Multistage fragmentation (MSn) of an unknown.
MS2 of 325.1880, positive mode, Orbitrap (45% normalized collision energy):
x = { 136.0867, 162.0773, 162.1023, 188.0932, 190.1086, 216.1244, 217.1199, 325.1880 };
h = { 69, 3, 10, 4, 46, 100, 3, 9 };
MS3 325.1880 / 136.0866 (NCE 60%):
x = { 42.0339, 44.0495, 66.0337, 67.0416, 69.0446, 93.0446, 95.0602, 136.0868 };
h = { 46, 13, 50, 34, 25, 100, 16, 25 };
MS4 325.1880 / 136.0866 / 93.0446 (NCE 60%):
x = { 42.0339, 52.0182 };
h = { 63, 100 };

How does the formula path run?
C16H21N8+, minus C9H11N5 gives C7H10N3+, minus C2H5N gives C5H5N2+
ADDUCT	[M+H]+
FORMULA	C16H20N8
SMILES	CCn1cnc2c(N3CCN(c4ccnc(C)n4)CC3)ncnc21
